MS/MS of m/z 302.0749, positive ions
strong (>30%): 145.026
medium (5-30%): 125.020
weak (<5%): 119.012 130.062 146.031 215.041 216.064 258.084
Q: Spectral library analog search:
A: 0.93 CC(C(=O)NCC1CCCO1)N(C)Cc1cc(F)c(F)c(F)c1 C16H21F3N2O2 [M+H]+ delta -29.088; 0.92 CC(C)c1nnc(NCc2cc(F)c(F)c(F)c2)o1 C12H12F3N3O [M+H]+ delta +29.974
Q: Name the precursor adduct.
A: [M+H]+
Q: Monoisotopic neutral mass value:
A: 301.0674
Q: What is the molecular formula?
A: C12H10F3N3O3
Q: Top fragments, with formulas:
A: 258.084 C11H11F3N3O+, 216.064 C10H9F3NO+, 145.026 C7H4F3+, 130.062 C4H8N3O2+, 125.020 C7H3F2+
Q: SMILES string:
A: c1c(F)c(F)cc(CC(=O)NC(C)c2noc(O)n2)c1F
Q: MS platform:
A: Bruker timsTOF Pro 2
Q: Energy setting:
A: stepped 20/40/60 eV
Q: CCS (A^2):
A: 233.0
